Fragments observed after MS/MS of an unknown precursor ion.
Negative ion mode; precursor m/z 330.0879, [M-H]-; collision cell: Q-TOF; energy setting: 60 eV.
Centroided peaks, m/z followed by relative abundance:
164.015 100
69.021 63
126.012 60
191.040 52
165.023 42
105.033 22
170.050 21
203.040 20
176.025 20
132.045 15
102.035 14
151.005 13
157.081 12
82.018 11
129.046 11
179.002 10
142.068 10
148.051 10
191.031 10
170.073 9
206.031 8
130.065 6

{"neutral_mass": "331.0948", "fragments": "148.051 C7H6N3O-, 69.021 CHN4-", "formula": "C14H14ClN7O", "groups": "amide, benzene ring, pyrazole, aryl chloride", "smiles": "CCc1c(NC(=O)Cn2cnnn2)cnn1-c1cccc(Cl)c1"}
